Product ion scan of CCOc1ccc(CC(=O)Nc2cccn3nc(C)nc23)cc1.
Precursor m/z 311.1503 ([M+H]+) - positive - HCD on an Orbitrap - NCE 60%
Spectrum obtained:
Peak: 107.0487 / 100 C7H7O+; Peak: 135.0800 / 15 C9H11O+; Peak: 149.0818 / 13 C7H9N4+
